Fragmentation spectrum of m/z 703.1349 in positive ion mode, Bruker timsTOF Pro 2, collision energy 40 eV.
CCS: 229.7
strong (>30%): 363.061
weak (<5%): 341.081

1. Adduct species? [2M+Na]+
2. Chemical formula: C15H17FN2O2S2
3. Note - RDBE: 8
